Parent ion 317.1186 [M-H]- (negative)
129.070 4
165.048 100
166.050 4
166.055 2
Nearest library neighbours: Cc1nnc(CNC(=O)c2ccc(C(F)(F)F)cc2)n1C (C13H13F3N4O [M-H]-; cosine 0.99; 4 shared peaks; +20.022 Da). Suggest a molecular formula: C16H19ClN4O. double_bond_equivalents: 9. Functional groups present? amide, benzene ring, aryl chloride. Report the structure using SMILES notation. n1cnn(CCCNC(=O)C2(c3cccc(Cl)c3)CCC2)c1. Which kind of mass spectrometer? Bruker timsTOF Pro 2. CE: stepped 20/40 eV. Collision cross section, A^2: 174.8.
